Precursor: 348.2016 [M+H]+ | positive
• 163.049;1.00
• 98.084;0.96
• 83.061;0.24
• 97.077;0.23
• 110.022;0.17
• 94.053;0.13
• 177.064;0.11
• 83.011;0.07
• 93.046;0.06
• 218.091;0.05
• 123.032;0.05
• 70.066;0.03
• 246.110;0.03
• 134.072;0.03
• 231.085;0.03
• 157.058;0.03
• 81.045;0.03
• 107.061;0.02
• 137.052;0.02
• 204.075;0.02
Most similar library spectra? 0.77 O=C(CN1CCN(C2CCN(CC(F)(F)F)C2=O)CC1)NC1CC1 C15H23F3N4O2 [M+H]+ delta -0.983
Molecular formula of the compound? C15H24F3N5O
Assign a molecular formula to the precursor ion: C15H25F3N5O+
Substructure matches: amide; tertiary amine; piperazine; pyrazole; trifluoromethyl
Give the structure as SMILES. CCCNC(=O)CN1CCN(Cc2ccn(CC(F)(F)F)n2)CC1
Instrument: Bruker timsTOF Pro 2
CE: 60 eV
CCS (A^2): 177.9
